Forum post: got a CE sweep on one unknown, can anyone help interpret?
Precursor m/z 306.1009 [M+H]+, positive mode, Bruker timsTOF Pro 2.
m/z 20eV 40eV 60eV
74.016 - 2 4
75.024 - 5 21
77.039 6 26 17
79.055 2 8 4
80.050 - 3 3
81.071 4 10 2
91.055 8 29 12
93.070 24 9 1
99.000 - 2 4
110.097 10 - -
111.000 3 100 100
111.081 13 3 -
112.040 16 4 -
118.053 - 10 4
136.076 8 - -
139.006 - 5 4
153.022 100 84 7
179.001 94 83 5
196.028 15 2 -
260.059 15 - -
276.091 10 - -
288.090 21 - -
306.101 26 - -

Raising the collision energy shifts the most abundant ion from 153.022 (C7H6ClN2+) to 111.000 (C6H4Cl+).
Fragments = 288.090 C15H15ClN3O+; 276.091 C14H15ClN3O+; 260.059 C13H11ClN3O+; 196.028 C8H7ClN3O+; 179.001 C8H4ClN2O+; 153.022 C7H6ClN2+; 111.081 C7H11O+; 111.000 C6H4Cl+
Formula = C15H16ClN3O2
Smiles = Clc1cccc(-c2noc(NC3CCOC3C3CC3)n2)c1
Name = 3-(3-chlorophenyl)-N-(2-cyclopropyloxolan-3-yl)-1,2,4-oxadiazol-5-amine
